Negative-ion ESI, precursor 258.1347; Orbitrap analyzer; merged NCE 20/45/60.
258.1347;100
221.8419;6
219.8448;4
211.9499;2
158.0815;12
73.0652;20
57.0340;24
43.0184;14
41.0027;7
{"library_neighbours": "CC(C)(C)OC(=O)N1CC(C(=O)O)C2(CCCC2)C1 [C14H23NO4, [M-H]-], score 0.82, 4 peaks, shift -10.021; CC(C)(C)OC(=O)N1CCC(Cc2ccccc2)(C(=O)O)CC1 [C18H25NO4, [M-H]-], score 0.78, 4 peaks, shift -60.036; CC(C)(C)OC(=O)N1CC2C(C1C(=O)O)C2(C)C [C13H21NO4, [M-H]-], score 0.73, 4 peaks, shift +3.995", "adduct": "[M-H]-", "candidate_formulas": "C12H21NO5 (0.0 ppm), C8H17F4N5 (-0.1 ppm), C13H25NS2 (-3.3 ppm)", "formula": "C12H21NO5", "smiles": "CC(C)(C)OC(=O)N1CC(C(=O)O)OC(C)(C)C1"}
